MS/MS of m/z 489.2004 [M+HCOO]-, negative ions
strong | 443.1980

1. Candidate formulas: C23H24N8O2 (-0.1 ppm), C20H33N2O7P (-0.8 ppm), C16H29F4N6O2P (-0.8 ppm), C22H37ClN2OS2 (-3.1 ppm), C17H29ClN8O4 (+4.9 ppm); 83 CHNOPSFCl formulas within 5 ppm
2. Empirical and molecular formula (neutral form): C23H24N8O2
3. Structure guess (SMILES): O=C(Nc1ccc2[nH]nc(NC(=O)C3CCn4ccnc4C3)c2c1)C1CCn2ccnc2C1
4. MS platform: Orbitrap ID-X
5. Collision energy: NCE 20%
